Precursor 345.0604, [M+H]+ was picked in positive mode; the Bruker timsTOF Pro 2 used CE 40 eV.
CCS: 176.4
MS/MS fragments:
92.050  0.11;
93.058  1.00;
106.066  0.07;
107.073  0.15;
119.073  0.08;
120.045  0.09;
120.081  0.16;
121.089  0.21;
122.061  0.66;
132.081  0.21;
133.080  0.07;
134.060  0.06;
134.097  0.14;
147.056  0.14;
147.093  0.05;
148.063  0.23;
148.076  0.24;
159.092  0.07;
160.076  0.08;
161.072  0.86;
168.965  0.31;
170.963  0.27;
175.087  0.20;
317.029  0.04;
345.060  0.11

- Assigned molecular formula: C17H17BrN2O
- What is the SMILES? Cc1ccc(C(=O)N(Cc2cccc(Br)c2)C2CC2)cn1
